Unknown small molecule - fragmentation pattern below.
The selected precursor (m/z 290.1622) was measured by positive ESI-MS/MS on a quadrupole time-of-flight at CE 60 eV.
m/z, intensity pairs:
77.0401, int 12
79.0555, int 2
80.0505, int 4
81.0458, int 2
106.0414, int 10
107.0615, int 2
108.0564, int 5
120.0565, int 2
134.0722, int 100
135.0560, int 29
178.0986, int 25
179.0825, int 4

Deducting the [M+H]+ adduct from the precursor gives 290.1622 - 1.0073 = 289.1549 Da.
14 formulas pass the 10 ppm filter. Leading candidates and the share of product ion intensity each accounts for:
C11H20FN5O3 -0.3 ppm, 100%
C12H24N3O3P -2.1 ppm, 85%
C14H19N5O2 +3.6 ppm, 100%
C9H19F4N5O +8.1 ppm, 70%
C9H17F2N9 -8.9 ppm, 70%
Tied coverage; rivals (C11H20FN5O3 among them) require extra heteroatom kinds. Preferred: C14H19N5O2, +3.6 ppm, RDBE 8.
So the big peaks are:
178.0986 C9H12N3O+, loss of C5H8N2O
135.0560 C7H7N2O+, loss of C7H13N3O
134.0722 C7H8N3+, loss of C7H12N2O2
108.0564 C5H6N3+, loss of C9H14N2O2
106.0414 C5H4N3+, loss of C9H16N2O2
Assign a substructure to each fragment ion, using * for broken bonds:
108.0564 *NCCn1ccnc1
Taken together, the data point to CC1Cc2c(C(=O)NCCn3ccnc3)n[nH]c2C(C)O1 (C14H19N5O2).
